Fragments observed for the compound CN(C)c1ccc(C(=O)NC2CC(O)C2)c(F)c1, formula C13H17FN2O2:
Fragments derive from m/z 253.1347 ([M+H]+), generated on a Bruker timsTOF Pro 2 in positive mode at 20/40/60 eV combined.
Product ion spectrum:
> 97.0455=6
> 109.0454=6
> 122.0408=3
> 123.0486=7
> 138.0720=6
> 152.0513=6
> 166.0671=100
> 253.1355=10
Collision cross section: 155.9
